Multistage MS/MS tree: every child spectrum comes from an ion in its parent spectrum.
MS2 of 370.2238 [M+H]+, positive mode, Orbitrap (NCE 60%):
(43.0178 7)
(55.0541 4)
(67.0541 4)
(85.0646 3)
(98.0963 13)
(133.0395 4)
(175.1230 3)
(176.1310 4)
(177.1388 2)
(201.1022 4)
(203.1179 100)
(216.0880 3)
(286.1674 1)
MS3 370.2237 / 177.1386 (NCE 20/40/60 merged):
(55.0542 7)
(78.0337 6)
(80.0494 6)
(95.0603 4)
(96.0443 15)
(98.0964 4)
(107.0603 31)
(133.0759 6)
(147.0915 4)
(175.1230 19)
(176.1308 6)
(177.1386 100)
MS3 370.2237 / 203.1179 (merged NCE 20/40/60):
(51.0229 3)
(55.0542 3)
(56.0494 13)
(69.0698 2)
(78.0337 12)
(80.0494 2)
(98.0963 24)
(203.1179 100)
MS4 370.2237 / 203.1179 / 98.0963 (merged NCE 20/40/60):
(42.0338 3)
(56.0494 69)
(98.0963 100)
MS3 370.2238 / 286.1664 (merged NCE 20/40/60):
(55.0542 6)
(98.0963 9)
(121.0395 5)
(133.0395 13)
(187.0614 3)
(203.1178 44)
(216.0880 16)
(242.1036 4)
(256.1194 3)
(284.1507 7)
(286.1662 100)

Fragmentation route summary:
C20H28N5O2+, minus C9H11N3O2 gives C11H17N2+
C20H28N5O2+, minus C8H13N3O gives C12H15N2O+, minus C6H3NO gives C6H12N+
C20H28N5O2+, minus C5H8O gives C15H20N5O+
formula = C20H27N5O2
smiles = C1CCOC1Cn1cc(NC(=O)c2ccc(N3CCC(C)CC3)nc2)cn1
